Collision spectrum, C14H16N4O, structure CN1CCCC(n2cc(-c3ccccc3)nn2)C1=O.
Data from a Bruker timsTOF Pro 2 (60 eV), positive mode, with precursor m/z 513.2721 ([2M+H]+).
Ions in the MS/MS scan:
84.081; I=41 = C5H10N+ / 91.054; I=15 / 112.072; I=9 / 112.076; I=49 = C6H10NO+ / 146.072; I=50 = C8H8N3+ / 160.087; I=9 = C9H10N3+ / 257.140; I=100 = C14H17N4O+
